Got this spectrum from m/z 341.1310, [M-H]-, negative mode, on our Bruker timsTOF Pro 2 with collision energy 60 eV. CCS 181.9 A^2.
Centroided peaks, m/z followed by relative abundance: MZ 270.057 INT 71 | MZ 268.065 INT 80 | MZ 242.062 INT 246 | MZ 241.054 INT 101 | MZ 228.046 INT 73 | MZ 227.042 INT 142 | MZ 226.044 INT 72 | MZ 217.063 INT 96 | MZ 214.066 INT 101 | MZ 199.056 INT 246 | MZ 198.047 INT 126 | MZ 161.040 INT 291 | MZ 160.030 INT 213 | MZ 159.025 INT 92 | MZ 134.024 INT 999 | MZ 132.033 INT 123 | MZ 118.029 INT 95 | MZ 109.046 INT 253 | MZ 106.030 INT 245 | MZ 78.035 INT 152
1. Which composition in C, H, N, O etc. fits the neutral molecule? C19H19FN2O3
2. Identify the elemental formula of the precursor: C19H18FN2O3-
3. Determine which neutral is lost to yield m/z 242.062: C5H9NO
4. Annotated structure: COc1ccc(NC(=O)c2cc(F)ccc2C)c(C(=O)NC2CC2)c1
5. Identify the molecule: N-cyclopropyl-2-(5-fluoro-2-methylbenzamido)-5-methoxybenzamide
